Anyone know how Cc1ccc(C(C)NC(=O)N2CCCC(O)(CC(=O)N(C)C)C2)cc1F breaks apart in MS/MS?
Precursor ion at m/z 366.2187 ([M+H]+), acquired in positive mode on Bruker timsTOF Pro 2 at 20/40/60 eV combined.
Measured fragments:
{"msms": [[72.045,4,"C3H6NO+"],[96.081,66,"C6H10N+"],[115.055,4,"C9H7+"],[117.070,3,"C9H9+"],[124.076,6,"C7H10NO+"],[137.077,8,"C9H10F+"],[140.108,5,"C8H14NO+"],[142.087,3,"C7H12NO2+"],[169.134,33,"C9H17N2O+"],[187.145,100,"C9H19N2O2+"],[195.113,3],[213.124,8,"C10H17N2O3+"],[230.150,4,"C10H20N3O3+"]]}
